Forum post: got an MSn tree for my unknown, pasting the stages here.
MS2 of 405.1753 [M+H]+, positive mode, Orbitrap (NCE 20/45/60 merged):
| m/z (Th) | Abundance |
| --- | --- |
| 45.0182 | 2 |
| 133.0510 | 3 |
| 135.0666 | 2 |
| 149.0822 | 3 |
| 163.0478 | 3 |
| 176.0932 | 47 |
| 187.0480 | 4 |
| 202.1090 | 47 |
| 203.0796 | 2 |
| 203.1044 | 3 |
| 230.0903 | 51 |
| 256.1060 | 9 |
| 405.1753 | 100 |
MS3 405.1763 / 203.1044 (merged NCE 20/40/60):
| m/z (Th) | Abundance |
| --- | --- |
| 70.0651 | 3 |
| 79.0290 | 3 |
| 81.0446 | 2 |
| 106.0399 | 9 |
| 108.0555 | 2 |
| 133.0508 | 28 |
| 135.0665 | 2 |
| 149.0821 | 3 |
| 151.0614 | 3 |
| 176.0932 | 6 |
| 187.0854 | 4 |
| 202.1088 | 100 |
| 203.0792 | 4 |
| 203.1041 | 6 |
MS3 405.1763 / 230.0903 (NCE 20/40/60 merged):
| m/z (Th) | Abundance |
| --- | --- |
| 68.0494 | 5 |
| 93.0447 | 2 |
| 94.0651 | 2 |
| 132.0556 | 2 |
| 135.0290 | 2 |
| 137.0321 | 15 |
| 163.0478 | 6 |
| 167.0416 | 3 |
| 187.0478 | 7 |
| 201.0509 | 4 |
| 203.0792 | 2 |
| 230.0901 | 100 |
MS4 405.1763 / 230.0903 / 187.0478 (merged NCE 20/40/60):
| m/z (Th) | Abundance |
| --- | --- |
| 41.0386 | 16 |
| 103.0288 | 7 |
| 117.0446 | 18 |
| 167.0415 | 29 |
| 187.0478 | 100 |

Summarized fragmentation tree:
C18H20F3N8+, minus C8H9N5 gives C10H11F3N3+, minus C2H5N gives C8H6F3N2+
Question: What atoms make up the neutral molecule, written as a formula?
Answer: C18H19F3N8
Question: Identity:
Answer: 6-{4-[2-cyclopropyl-6-(trifluoromethyl)pyrimidin-4-yl]piperazin-1-yl}-9-methyl-9H-purine
Question: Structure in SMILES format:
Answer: Cn1cnc2c(N3CCN(c4cc(C(F)(F)F)nc(C5CC5)n4)CC3)ncnc21
